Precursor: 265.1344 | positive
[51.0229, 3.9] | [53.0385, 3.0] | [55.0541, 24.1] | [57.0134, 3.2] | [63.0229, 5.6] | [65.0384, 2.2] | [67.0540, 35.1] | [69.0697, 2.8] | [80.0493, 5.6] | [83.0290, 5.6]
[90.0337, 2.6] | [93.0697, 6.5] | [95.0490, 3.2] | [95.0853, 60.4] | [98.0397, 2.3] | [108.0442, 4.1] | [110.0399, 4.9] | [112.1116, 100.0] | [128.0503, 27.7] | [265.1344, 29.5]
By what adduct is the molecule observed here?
[M+H]+
Which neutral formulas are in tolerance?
C14H17FN2O2 (-1.1 ppm), C15H21O2P (-3.0 ppm), C16H21ClO (-3.7 ppm), C9H17F5N2O (+3.9 ppm); 8 CHNOPSFCl formulas within 5 ppm
Deduce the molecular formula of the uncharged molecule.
C14H17FN2O2
Q: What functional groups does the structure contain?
alcohol; benzene ring; aryl fluoride
Compound:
1-{[(4-fluoro-1,3-benzoxazol-2-yl)amino]methyl}cyclohexan-1-ol
Structure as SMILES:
OC1(CNc2nc3c(F)cccc3o2)CCCCC1
Which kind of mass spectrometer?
Orbitrap ID-X, MSn scans merged into one pseudo-MS2
Collision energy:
NCE 20/30/40/60 merged
